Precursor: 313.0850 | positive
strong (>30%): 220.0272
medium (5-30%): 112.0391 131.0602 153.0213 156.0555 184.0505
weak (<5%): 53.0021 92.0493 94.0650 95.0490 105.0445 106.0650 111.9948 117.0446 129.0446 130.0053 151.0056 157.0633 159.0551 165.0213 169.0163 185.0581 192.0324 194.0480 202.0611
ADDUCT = [M+H]+
NEUTRAL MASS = 312.0778
CANDIDATE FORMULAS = C16H13ClN4O (-0.2 ppm), C11H18FO7P (+1.0 ppm), C8H17ClN6O3S (+1.9 ppm), C14H17O6P (+4.6 ppm), C9H10ClFN10 (+4.7 ppm); 33 CHNOPSFCl formulas within 5 ppm
FORMULA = C16H13ClN4O
GROUPS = amide; benzene ring; pyridine; pyrazole; aryl chloride
SMILES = Cc1c(C(=O)Nc2ccccc2)cnn1-c1cccnc1Cl
INSTRUMENT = Orbitrap ID-X
COLLISION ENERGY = 60% (normalized)
